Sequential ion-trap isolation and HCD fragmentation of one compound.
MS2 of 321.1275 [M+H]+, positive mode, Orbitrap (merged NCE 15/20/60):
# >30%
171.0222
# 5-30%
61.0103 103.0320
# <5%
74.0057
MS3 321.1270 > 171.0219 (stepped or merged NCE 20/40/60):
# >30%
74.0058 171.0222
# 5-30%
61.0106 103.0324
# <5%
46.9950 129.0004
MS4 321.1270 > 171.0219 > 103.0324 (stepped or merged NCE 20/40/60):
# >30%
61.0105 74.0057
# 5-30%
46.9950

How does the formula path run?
C16H21N2O3S+ -(C10H14O)-> C6H7N2O2S+
- Composition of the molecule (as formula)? C16H20N2O3S
- Candidate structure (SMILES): CCCOc1ccc(Cc2c(O)nc(SC)[nH]c2=O)cc1C
